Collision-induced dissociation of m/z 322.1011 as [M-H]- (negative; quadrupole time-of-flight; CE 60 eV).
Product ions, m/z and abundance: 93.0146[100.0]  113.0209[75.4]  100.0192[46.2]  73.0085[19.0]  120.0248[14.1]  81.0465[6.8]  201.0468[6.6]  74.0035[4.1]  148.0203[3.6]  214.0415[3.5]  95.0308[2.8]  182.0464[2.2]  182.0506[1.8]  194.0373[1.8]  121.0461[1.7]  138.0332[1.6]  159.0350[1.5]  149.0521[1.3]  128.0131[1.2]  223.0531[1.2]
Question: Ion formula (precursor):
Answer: C15H14F2N3O3-
Question: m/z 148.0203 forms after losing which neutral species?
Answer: C7H11FN2O2
Question: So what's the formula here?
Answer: C15H15F2N3O3
Question: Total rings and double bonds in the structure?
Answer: 9
Question: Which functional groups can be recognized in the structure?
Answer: carboxylic acid; amide; benzene ring; pyrazole; aryl fluoride
Question: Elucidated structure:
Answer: Cn1cc(C(=O)N(CCC(=O)O)Cc2cccc(F)c2F)cn1
